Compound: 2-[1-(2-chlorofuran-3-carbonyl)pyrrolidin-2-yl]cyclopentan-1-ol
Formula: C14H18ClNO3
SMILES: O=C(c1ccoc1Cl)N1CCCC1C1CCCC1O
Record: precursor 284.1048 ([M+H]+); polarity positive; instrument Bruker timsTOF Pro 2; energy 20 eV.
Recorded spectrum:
121.1017;11,128.9743;87,146.0008;4,198.0323;22,266.0948;100
284.1057;10
Collision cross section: 158.1
